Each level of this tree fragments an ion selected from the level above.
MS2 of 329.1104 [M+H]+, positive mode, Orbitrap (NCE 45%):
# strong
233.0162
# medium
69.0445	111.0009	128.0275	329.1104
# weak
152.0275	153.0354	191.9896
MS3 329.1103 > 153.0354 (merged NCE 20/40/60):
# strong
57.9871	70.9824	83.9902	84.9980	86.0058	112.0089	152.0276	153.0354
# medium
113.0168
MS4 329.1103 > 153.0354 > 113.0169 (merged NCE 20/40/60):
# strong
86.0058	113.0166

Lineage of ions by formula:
C13H21N4O2S2+ -(C7H14NO2S)-> C6H7N3S+ -(C2H2N)-> C4H5N2S+
Formula: C13H20N4O2S2
Smiles: c12nc(C)c(S(=O)(=O)NC3CCCCCC3)n1nc(C)s2
